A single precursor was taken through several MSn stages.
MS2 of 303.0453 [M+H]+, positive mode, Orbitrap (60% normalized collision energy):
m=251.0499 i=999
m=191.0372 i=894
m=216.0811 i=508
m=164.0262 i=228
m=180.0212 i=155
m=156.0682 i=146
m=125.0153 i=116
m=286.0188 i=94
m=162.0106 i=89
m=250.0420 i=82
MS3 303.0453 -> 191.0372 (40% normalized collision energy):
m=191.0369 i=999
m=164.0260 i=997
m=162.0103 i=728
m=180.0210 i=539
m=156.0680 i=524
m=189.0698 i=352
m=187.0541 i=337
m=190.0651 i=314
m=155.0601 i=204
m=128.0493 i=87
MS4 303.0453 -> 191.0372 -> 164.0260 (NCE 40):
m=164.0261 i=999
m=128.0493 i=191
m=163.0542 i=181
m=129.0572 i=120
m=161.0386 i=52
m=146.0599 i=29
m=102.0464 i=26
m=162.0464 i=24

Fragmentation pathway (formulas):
C16H13Cl2N2+ -(C6H5Cl)-> C10H8ClN2+ -(CHN)-> C9H7ClN+
formula: C16H12Cl2N2
smiles: Nc1nc2cc(Cl)ccc2cc1Cc1ccc(Cl)cc1
